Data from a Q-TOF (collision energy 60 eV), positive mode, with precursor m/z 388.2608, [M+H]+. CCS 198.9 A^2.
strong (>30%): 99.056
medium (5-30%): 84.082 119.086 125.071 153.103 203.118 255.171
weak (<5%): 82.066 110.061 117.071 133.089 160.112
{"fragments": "255.171 C13H23N2O3+, 203.118 C12H15N2O+, 153.103 C8H13N2O+, 125.071 C6H9N2O+, 119.086 C9H11+, 110.061 C6H8NO+, 99.056 C4H7N2O+, 84.082 C5H10N+", "formula": "C22H33N3O3", "groups": "tertiary amine; urea; benzene ring; piperidine", "smiles": "O=C(NCCN1CCc2ccccc2C1)N1CCC(OCC2CCCO2)CC1", "name": "4-[(oxolan-2-yl)methoxy]-N-[2-(1,2,3,4-tetrahydroisoquinolin-2-yl)ethyl]piperidine-1-carboxamide"}
